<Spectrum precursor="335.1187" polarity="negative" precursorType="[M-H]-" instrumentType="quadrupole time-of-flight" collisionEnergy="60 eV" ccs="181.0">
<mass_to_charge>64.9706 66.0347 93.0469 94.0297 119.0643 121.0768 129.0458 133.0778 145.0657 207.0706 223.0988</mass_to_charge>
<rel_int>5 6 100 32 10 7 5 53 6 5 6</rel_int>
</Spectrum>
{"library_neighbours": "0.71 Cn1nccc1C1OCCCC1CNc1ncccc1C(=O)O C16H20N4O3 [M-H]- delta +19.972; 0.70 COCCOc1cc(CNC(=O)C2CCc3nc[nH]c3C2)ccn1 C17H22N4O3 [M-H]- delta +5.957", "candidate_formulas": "C15H20N4O3S (+1.1 ppm), C12H24ClF3N2OS (+2.9 ppm), C14H24O7S (+5.1 ppm), C8H23ClFN6O3P (+5.3 ppm); 63 CHNOPSFCl formulas within 10 ppm", "formula": "C15H20N4O3S", "fragments": "133.0778 C8H9N2-; 121.0768 C7H9N2-; 93.0469 C5H5N2-; 66.0347 C4H4N-; 64.9706 HO2S-", "smiles": "COC1CC(c2nc(C)c(C)[nH]2)N(S(=O)(=O)c2ccccn2)C1", "name": "2-{[(2S,4R)-2-(4,5-dimethyl-1H-imidazol-2-yl)-4-methoxypyrrolidin-1-yl]sulfonyl}pyridine"}
